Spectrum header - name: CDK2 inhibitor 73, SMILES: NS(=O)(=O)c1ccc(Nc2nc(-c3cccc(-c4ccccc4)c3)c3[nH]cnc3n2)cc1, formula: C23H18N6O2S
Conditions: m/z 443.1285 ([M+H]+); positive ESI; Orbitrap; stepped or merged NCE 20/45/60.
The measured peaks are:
362.140:999[C23H16N5+] 443.128:710[C23H19N6O2S+] 378.135:354 350.140:67 184.074:40 93.057:36[C6H7N+] 363.147:31[C23H17N5+] 271.098:23[C17H11N4+] 244.087:23
